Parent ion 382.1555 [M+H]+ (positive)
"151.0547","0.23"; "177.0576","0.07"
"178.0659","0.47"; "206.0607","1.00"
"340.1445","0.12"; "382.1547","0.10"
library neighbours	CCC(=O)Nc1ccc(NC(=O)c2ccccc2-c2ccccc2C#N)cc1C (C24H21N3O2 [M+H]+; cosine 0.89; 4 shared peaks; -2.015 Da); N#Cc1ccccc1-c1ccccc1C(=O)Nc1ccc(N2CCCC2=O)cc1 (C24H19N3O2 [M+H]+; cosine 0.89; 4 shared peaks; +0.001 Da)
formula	C24H19N3O2
fragments	340.1445 C22H18N3O+; 206.0607 C14H8NO+; 178.0659 C13H8N+; 177.0576 C13H7N+; 151.0547 C12H7+
smiles	CC(=O)N1CCc2cc(NC(=O)c3ccccc3-c3ccccc3C#N)ccc21
instrument	Bruker timsTOF Pro 2
collision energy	20/40/60 eV combined
ccs	184.8
